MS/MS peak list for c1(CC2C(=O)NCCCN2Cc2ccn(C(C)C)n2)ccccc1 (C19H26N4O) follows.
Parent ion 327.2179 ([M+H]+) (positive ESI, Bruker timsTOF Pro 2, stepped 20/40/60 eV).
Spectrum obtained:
{"peaks": {"81.046": [75, "C4H5N2+"],"123.092": [100, "C7H11N2+"],"148.113": [12, "C10H14N+"],"152.119": [20, "C8H14N3+"],"166.134": [27, "C9H16N3+"],"256.181": [18, "C16H22N3+"],"299.223": [54, "C18H27N4+"],"327.219": [18, "C19H27N4O+"]}}
Ion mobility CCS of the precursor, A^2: 176.2
